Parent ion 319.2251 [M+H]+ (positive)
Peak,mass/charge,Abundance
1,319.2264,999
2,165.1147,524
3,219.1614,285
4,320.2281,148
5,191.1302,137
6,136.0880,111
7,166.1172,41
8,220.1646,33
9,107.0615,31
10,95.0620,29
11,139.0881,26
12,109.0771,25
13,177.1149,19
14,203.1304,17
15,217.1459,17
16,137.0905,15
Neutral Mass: 318.2168
Candidate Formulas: C13H27FN6O2 (-0.4 ppm), C16H26N6O (+3.2 ppm), C21H28F2 (+6.0 ppm), C15H30N2O5 (+7.4 ppm), C18H35ClS (+9.5 ppm); 14 CHNOPSFCl formulas within 10 ppm
Formula: C16H26N6O
Groups: urea; piperidine; pyrimidine
Smiles: Cc1cc(N(C)C)nc(N2CCC(N3CCN(C)C3=O)CC2)n1
Name: 1-{1-[4-(dimethylamino)-6-methylpyrimidin-2-yl]piperidin-4-yl}-3-methylimidazolidin-2-one
Instrument: Bruker timsTOF Pro 2
Collision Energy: 20/40/60 eV combined
Ccs: 176.4
